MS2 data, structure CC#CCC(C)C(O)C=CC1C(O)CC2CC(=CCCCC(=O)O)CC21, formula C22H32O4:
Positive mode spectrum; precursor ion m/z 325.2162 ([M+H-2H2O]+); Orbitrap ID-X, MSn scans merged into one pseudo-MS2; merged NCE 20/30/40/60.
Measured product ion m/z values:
325.2161 88
197.1323 57
183.1168 81
165.0698 87
159.1166 100
157.1010 56
155.0853 29
153.0697 29
152.0619 96
150.0463 29
145.1010 54
142.0776 39
141.0697 38
129.0697 24
105.0696 43
91.0539 42
